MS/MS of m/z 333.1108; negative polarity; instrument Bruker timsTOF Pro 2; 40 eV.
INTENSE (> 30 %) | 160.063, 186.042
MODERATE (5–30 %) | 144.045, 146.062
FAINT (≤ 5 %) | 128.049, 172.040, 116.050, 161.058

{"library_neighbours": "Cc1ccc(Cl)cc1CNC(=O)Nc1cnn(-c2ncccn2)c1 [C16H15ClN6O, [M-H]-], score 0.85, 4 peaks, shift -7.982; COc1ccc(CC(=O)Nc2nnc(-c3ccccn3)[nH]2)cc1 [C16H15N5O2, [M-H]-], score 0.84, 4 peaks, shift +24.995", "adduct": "[M-H]-", "formula": "C17H14N6O2", "fragments": "186.042 C8H4N5O-, 172.040 C10H6NO2-, 160.063 C7H6N5-, 146.062 C9H8NO-, 144.045 C9H6NO-, 128.049 C9H6N-", "rdbe": "14", "groups": "amide; lactam; benzene ring; pyridine", "smiles": "O=C1CC(C(=O)Nc2nnc(-c3ccccn3)[nH]2)c2ccccc2N1"}
